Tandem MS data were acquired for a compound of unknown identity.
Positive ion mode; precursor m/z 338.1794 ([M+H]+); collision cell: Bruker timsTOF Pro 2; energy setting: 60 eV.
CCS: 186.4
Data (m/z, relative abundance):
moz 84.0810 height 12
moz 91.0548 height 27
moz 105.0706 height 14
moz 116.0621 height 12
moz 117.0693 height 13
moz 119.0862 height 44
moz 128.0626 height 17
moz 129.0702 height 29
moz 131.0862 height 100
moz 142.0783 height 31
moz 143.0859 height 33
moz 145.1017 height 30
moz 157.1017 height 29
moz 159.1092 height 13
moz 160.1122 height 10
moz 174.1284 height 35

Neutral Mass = 337.1712
Precursor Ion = C18H28NO3S+
Fragments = 174.1284 C12H16N+; 143.0859 C11H11+; 142.0783 C11H10+; 131.0862 C10H11+; 119.0862 C9H11+
Diagnostic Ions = 91.0548 = benzyl/tropylium
Formula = C18H27NO3S
Rdbe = 6
Groups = amide, benzene ring, piperidine
Smiles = Cc1ccc(C)c(C2CCN(C(=O)CS(=O)(=O)C(C)C)CC2)c1
